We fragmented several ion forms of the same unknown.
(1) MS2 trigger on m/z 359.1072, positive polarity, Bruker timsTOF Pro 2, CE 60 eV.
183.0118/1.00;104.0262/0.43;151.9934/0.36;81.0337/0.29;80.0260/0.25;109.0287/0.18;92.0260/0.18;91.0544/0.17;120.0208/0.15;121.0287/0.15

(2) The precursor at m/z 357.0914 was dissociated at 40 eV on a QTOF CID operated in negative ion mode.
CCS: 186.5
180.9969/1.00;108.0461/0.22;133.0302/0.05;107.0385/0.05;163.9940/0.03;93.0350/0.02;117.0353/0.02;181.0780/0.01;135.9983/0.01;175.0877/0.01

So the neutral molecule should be 358.0999 from 359.1072 as [M+H]+; 358.0987 from 357.0914 as [M-H]-.
FORMULA	C18H18N2O4S
FRAGMENTS	from the [M-H]- precursor, 180.9969 C8H5O3S-; 133.0302 C8H5O2-; 108.0461 C6H6NO-; 107.0385 C6H5NO-
SMILES	CS(=O)(=O)c1ccccc1C(=O)Nc1cccc(OCCCC#N)c1
NAME	N-[3-(3-cyanopropoxy)phenyl]-2-methanesulfonylbenzamide
